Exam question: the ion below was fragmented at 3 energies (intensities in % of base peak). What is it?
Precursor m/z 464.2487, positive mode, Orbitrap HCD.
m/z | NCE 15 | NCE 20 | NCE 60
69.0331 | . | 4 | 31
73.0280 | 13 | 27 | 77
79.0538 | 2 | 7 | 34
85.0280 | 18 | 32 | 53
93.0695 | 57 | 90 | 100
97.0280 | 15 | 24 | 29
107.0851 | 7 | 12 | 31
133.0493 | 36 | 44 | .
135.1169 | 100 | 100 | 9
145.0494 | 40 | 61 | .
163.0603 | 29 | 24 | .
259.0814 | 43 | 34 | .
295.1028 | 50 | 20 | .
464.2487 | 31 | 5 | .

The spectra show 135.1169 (C10H15+) as the strongest signal at low energy, with 93.0695 (C7H9+) taking its place at high energy.
Ion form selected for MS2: [M+NH4]+
What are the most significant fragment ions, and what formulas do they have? 295.1028 C11H19O9+; 259.0814 C11H15O7+; 163.0603 C6H11O5+; 145.0494 C6H9O4+; 135.1169 C10H15+; 133.0493 C5H9O4+; 107.0851 C8H11+; 97.0280 C5H5O2+
Give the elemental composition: C21H34O10
Putative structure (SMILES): OC1C(OCC2OC(OCC3=CCC4CC3C4(C)C)C(O)C(O)C2O)OCC(O)C1O
Identify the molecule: [(1S,5R)-6,6-Dimethylbicyclo[3.1.1]hept-2-en-2-yl]methyl 6-O-alpha-L-arabinopyranosyl-beta-D-glucopyranoside
Taxa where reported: Rhodiola sacra, Rhodiola chrysanthemifolia, Rhodiola sachalinensis, Rhodiola rosea
